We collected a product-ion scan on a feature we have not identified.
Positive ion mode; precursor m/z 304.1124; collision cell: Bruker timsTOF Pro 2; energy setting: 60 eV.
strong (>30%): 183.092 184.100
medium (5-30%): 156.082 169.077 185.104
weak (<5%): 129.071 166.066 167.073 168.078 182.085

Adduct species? [M+H]+. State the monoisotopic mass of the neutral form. 303.1041. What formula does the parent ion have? C15H18N3O2S+. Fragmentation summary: 184.100 C12H12N2+; 183.092 C12H11N2+; 169.077 C11H9N2+; 166.066 C12H8N+; 156.082 C11H10N+. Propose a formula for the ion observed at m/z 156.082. C11H10N+. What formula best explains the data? C15H17N3O2S. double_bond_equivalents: 9. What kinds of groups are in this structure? aniline nitrogen, sulfonamide, benzene ring, pyridine. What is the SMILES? C1CCN(Cc2cccc(-c3cncc(N)c3)c2)S1(=O)=O.
